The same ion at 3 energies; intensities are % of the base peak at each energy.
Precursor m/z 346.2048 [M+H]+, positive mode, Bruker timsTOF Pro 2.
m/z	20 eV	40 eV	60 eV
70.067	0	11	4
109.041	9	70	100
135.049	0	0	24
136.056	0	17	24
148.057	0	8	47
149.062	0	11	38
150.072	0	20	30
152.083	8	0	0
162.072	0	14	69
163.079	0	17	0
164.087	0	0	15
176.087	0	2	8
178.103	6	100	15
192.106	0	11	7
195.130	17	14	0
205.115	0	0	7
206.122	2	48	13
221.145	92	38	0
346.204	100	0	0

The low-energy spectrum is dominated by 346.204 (C18H25FN5O+), the high-energy spectrum by 109.041 (C5H5N2O+).
Question: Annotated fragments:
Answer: 221.145 C13H18FN2+; 206.122 C12H15FN2+; 195.130 C11H16FN2+; 192.106 C11H13FN2+; 178.103 C11H13FN+; 164.087 C10H11FN+; 163.079 C10H10FN+; 162.072 C10H9FN+
Question: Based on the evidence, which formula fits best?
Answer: C18H24FN5O
Question: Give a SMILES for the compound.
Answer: Cc1[nH]ncc1C(=O)NC(C)c1cc(F)ccc1N1CCN(C)CC1
